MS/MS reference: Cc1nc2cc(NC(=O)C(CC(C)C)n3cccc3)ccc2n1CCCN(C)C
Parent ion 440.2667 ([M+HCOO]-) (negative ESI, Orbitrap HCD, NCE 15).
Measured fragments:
44.9976	100
360.0684	10
394.2599	59
